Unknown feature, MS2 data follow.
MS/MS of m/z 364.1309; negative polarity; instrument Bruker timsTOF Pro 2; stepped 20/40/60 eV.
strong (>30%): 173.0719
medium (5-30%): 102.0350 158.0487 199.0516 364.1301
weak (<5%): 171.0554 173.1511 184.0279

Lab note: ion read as [M-H]-, so M = 364.1309 + 1.0073 = 365.1382 Da.
Q: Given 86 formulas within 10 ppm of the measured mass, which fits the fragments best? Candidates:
C13H19N9O2S -0.2 ppm, 100%
C11H21FN7O4P +1.4 ppm, 100%
C20H19N3O4 +1.7 ppm, 99%
C15H20ClN7O2 +4.0 ppm, 100%
C14H20N7O3P +4.5 ppm, 100%
Result: C20H19N3O4 (+1.7 ppm, RDBE 13). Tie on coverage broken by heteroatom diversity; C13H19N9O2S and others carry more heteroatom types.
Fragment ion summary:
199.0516 C11H7N2O2-, loss of C9H11NO2
173.0719 C10H9N2O-, loss of C10H9NO3
158.0487 C9H6N2O-, loss of C11H12NO3
102.0350 C7H4N-, loss of C13H14N2O4
Substructures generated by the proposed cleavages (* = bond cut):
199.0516 *C(=O)Cc1nn(C)c(=O)c2ccccc12
173.0719 *Cc1nn(C)c(=O)c2ccccc12
158.0487 *c1nn(C)c(=O)c2ccccc12
Answer: C20H19N3O4, c12ccccc1c(CC(=O)Nc1ccc3c(c1)OCCCO3)nn(C)c2=O
